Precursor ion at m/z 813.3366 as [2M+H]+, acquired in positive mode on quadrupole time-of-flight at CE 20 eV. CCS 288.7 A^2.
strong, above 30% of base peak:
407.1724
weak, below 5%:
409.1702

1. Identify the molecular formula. C22H22N4O4
